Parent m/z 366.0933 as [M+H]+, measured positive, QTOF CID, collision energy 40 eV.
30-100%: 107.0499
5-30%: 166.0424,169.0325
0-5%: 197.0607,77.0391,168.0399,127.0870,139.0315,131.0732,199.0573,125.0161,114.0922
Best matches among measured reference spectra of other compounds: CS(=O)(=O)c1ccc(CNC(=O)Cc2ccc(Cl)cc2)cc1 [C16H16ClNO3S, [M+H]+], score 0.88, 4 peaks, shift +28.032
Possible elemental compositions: C9H13F6N7S (+0.8 ppm), C18H20ClNO3S (+2.1 ppm), C16H17ClFN5S (-4.7 ppm), C13H17F6NO2S (-6.6 ppm); 122 CHNOPSFCl formulas within 10 ppm
Molecular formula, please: C18H20ClNO3S
Assigned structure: CS(=O)(=O)c1ccc(CN2CCOC(c3ccc(Cl)cc3)C2)cc1
Structure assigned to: (2R)-2-(4-chlorophenyl)-4-[(4-methanesulfonylphenyl)methyl]morpholine
